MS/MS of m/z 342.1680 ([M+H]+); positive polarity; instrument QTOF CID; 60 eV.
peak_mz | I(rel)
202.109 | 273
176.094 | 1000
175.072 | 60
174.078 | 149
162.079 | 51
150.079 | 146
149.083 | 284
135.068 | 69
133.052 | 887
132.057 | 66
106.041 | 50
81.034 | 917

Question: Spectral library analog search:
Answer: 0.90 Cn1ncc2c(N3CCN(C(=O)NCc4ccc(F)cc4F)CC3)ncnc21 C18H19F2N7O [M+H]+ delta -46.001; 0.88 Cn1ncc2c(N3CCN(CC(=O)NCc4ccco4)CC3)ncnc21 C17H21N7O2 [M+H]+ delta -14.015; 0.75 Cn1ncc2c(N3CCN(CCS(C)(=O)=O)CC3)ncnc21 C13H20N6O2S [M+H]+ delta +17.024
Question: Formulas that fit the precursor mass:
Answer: C13H28FN3O2S2 (+0.1 ppm), C13H28NO7P (+1.1 ppm), C16H19N7O2 (+2.1 ppm), C8H20F5N7O2 (+2.5 ppm); 45 CHNOPSFCl formulas within 10 ppm
Question: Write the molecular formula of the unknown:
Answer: C16H19N7O2
Question: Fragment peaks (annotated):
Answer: 202.109 C10H12N5+, 176.094 C8H10N5+, 174.078 C8H8N5+, 150.079 C6H8N5+, 135.068 C6H7N4+, 133.052 C6H5N4+, 132.057 C7H6N3+, 81.034 C5H5O+
Question: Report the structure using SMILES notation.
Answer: Cn1ncc2c(N3CCN(C(=O)NCc4ccco4)CC3)ncnc21
Question: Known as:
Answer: N-[(furan-2-yl)methyl]-4-{1-methyl-1H-pyrazolo[3,4-d]pyrimidin-4-yl}piperazine-1-carboxamide
